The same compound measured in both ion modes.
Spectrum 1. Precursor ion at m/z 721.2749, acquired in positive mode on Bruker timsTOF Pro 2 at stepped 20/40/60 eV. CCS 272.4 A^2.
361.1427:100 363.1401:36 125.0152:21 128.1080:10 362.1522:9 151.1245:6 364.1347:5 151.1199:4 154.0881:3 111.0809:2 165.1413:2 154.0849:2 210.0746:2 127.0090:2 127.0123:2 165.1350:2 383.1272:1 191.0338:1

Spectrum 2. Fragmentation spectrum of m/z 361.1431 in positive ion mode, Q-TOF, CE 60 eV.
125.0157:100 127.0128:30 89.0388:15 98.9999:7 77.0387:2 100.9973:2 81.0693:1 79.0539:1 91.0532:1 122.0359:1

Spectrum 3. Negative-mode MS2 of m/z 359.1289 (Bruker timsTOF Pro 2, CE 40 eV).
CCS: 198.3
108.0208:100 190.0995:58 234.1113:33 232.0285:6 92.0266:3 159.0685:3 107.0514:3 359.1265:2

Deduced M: 360.1338 from 721.2749 as [2M+H]+, 360.1358 from 361.1431 as [M+H]+, 360.1362 from 359.1289 as [M-H]-.
formula: C18H21ClN4O2
fragments: from the [2M+H]+ precursor, 361.1427 C18H22ClN4O2+; 128.1080 C7H14NO+; 125.0152 C7H6Cl+
smiles: O=C(Nc1cnn(Cc2ccc(Cl)cc2)c1)N1CCC2(CCOC2)C1
